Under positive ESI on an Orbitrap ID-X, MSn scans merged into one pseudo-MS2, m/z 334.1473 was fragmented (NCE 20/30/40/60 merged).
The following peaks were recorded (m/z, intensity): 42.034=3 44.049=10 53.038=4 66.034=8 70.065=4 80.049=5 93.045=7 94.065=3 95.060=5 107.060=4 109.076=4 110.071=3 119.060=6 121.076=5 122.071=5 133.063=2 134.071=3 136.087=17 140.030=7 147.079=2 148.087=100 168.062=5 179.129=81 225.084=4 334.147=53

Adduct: [M+H]+
Neutral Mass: 333.1401
Formula: C16H17F2N5O
Smiles: Cc1ccc(N2CC(N(C)C(=O)Nc3c(F)cccc3F)C2)nn1
